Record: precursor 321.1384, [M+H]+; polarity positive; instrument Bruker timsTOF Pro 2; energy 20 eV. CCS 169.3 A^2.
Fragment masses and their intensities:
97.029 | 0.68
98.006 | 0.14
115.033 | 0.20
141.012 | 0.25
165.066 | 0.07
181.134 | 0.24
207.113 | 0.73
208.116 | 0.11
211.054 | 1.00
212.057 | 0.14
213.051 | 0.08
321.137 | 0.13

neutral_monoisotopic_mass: 320.1307
State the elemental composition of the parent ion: C15H21N4O2S+
Which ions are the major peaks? 211.054 C9H11N2O2S+; 207.113 C11H15N2O2+; 181.134 C10H17N2O+; 141.012 C5H5N2OS+; 97.029 C5H5O2+
Peak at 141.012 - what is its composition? C5H5N2OS+
Which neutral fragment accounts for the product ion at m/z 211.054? C6H10N2
Which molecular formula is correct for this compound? C15H20N4O2S
Note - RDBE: 8
Which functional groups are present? amide, pyrazole, thiazole
Deduced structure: CC(C)n1cc(C2OCCC2C(=O)NCc2nccs2)cn1
